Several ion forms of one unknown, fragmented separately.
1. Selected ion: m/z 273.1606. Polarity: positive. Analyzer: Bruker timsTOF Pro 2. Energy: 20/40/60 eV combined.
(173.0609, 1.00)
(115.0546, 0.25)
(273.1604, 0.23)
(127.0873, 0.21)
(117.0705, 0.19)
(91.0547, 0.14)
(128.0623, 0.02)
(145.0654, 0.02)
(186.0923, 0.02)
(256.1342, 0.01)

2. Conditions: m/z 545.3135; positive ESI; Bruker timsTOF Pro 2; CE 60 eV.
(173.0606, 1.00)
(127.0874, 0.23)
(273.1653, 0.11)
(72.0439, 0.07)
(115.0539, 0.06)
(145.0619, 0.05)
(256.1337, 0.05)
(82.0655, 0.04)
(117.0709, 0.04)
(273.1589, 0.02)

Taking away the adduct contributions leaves 272.1533 from 273.1606 as [M+H]+, 272.1531 from 545.3135 as [2M+H]+.
Q: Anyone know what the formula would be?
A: C16H20N2O2
Q: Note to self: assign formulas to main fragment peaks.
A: from the [M+H]+ precursor, 173.0609 C11H9O2+, 127.0873 C6H11N2O+, 117.0705 C9H9+, 115.0546 C9H7+
Q: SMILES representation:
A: Cc1c(C(=O)N2CCC(CN)C2)oc2c(C)cccc12
Q: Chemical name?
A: 1-[1-(3,7-dimethyl-1-benzofuran-2-carbonyl)pyrrolidin-3-yl]methanamine
